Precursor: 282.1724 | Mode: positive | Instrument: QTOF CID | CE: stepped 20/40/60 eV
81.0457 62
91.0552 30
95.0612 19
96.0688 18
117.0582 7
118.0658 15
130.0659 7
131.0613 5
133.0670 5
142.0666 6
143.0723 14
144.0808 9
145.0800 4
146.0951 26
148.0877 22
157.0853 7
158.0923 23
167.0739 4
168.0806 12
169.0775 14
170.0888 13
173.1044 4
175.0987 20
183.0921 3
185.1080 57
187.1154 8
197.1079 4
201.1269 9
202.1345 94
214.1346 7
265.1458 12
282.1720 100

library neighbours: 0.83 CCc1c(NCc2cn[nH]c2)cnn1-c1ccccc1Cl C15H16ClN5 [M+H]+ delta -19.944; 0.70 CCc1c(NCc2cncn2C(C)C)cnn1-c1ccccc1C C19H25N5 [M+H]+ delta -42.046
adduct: [M+H]+
formula: C16H19N5
groups: benzene ring, pyrazole
smiles: CCc1c(NCc2cn[nH]c2)cnn1-c1ccccc1C
